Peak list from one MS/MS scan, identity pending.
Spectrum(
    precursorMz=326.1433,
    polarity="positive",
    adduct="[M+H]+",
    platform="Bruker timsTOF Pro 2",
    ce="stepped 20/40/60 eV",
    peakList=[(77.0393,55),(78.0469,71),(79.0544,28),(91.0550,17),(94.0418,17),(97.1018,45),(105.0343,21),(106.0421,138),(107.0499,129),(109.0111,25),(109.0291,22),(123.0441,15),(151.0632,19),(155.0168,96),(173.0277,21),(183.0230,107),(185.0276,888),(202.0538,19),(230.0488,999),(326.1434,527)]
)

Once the [M+H]+ adduct is accounted for, M = 326.1433 - 1.0073 = 325.1360 Da.
Of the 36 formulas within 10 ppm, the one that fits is C16H23NO4S (+3.8 ppm, RDBE 6).
With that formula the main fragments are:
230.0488 C9H12NO4S+, loss of C7H12
185.0276 C8H9O3S+, loss of C8H15NO
155.0168 C7H7O2S+, loss of C9H17NO2
107.0499 C7H7O+, loss of C9H17NO3S
106.0421 C7H6O+, loss of C9H18NO3S
97.1018 C7H13+, loss of C9H11NO4S
78.0469 C6H6+, loss of C10H18NO4S
77.0393 C6H5+, loss of C10H19NO4S; phenyl
Annotated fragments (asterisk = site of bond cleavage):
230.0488 *NC(=O)COc1ccc(S(C)(=O)=O)cc1
185.0276 *COc1ccc(S(C)(=O)=O)cc1
155.0168 *c1ccc(S(C)(=O)=O)cc1
107.0499 *COc1ccc(*)cc1
Hence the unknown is CS(=O)(=O)c1ccc(OCC(=O)NC2CCCCCC2)cc1, corresponding to C16H23NO4S.
